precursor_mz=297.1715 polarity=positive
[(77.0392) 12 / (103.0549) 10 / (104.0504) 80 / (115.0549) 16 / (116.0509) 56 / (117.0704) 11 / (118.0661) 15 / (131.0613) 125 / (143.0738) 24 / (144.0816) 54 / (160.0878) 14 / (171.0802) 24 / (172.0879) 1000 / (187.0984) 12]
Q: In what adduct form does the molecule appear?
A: [M+H]+
Q: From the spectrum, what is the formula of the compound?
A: C17H20N4O
Q: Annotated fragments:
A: 172.0879 C10H10N3+; 116.0509 C8H6N+; 104.0504 C7H6N+
Q: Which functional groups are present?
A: amide; benzene ring
Q: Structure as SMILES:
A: C1CC1C1CC1C(=O)NCc1cccc(-c2n[nH]c(C)n2)c1
Q: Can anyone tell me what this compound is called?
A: N-{[3-(5-methyl-1H-1,2,4-triazol-3-yl)phenyl]methyl}-[1,1'-bi(cyclopropane)]-2-carboxamide
Q: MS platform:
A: Bruker timsTOF Pro 2
Q: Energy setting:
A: 40 eV
Q: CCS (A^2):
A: 178.0
